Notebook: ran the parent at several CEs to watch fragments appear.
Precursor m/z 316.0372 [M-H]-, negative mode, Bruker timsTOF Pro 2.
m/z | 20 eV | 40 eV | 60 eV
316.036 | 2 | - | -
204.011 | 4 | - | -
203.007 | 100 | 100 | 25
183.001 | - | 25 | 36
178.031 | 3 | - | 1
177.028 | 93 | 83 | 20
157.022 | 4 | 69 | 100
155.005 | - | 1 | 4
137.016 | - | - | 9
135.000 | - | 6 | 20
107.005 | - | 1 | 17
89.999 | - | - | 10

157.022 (C6H3F2N2O-) becomes the base peak at high energy, while 203.007 (C7H2F3N2O2-) holds that role at low energy.
Can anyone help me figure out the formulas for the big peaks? 203.007 C7H2F3N2O2-; 183.001 C7HF2N2O2-; 177.028 C6H4F3N2O-; 157.022 C6H3F2N2O-
Formula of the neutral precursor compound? C12H10F3N3O2S
Structure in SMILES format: c1sccc1CNC(=O)Nc1cc(C(F)(F)F)c[nH]c1=O
